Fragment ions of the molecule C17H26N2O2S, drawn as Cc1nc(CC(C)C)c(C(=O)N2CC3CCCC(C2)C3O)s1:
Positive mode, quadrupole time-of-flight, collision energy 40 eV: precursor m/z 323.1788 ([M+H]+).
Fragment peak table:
323.179 (100, C17H27N2O2S+), 182.064 (21, C9H12NOS+), 140.107 (14, C8H14NO+), 124.112 (13, C8H14N+), 156.085 (12, C8H14NS+), 164.053 (5, C9H10NS+), 154.069 (4, C8H12NS+), 79.054 (4, C6H7+), 142.123 (4, C8H16NO+), 95.085 (4, C7H11+), 113.030 (3, C5H7NS+), 113.042 (3)
